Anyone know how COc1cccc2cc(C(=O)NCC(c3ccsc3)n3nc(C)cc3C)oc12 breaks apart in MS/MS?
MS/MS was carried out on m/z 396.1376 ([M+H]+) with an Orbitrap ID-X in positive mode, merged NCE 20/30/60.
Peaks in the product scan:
396.1378,6% [C21H22N3O3S+]; 300.0691,90% [C16H14NO3S+]; 283.0427,9% [C16H11O3S+]; 257.0632,4%; 216.0658,2% [C12H10NO3+]; 175.0390,100% [C10H7O3+]
152.0164,10% [C7H6NOS+]; 135.0440,2% [C8H7O2+]; 119.0490,10% [C8H7O+]; 117.0333,4% [C8H5O+]; 110.9898,14%; 97.0759,4% [C5H9N2+]
